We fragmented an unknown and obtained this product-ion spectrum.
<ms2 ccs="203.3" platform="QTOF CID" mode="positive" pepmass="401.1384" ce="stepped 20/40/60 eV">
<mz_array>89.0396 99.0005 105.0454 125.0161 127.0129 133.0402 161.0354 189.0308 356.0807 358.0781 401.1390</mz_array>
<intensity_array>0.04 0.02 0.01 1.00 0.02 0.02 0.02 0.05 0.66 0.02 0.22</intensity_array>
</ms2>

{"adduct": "[M+H]+", "neutral_losses": "C2H7N (dimethylamine or ethylamine) to 356.0807", "formula": "C20H21ClN4O3", "name": "N-[(4-chlorophenyl)methyl]-N-[2-(dimethylamino)ethyl]-2,3-dioxo-1,2,3,4-tetrahydroquinoxaline-6-carboxamide", "smiles": "CN(C)CCN(Cc1ccc(Cl)cc1)C(=O)c1ccc2[nH]c(=O)c(=O)[nH]c2c1"}
